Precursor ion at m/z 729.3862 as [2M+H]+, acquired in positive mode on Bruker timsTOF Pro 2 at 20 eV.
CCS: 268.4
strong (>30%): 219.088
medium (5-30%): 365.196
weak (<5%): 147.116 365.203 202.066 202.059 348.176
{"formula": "C21H24N4O2", "precursor_ion": "C42H49N8O4+", "fragments": "365.196 C21H25N4O2+, 219.088 C10H11N4O2+", "groups": "amide; benzene ring; pyridine", "smiles": "CCCc1ccc(C(C)N(CC(N)=O)C(=O)c2ccc3cc[nH]c3n2)cc1", "name": "2-{N-[1-(4-propylphenyl)ethyl]-1-{1H-pyrrolo[2,3-b]pyridin-6-yl}formamido}acetamide"}
